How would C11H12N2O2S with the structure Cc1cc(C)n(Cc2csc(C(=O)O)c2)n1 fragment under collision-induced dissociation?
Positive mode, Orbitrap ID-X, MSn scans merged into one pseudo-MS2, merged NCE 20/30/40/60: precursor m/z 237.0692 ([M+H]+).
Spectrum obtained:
141.0004 100 C6H5O2S+
97.0106 32 C5H5S+
53.0385 23
44.9794 22
237.0692 9 C11H13N2O2S+
68.9793 6
122.9898 5 C6H3OS+
94.9949 4 C5H3S+
70.9949 3
77.0021 3
